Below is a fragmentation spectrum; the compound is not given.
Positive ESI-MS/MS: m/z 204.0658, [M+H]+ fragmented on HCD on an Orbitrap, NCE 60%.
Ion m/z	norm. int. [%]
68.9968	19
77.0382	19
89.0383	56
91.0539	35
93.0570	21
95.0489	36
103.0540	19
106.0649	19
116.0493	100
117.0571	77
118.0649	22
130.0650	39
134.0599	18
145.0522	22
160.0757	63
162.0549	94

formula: C11H9NO3
groups: carboxylic acid; benzene ring; pyridine
smiles: C(=O)(O)c1cc(=O)c2ccccc2n1C
name: 1-Methyl-4-oxo-1,4-dihydroquinoline-2-carboxylic acid
